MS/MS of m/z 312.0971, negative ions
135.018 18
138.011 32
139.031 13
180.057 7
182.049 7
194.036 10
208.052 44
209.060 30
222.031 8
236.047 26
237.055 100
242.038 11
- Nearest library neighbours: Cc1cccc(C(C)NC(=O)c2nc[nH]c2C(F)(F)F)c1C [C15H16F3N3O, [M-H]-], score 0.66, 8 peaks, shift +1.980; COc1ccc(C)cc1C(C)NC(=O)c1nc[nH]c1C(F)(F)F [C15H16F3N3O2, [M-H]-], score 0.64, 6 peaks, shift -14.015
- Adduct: [M-H]-
- Which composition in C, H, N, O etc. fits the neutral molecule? C14H14F3N3O2
- Product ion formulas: 180.057 C11H6N3-, 138.011 C5HFN3O-, 135.018 C4H2F3N2-
- Product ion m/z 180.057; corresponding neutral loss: C3H7F3O2
- Report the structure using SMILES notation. COc1ccc(C(C)NC(=O)c2nc[nH]c2C(F)(F)F)cc1
- Identify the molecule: N-[1-(4-methoxyphenyl)ethyl]-5-(trifluoromethyl)-1H-imidazole-4-carboxamide
- Which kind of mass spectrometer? Bruker timsTOF Pro 2
- Energy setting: 40 eV
- CCS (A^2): 173.6
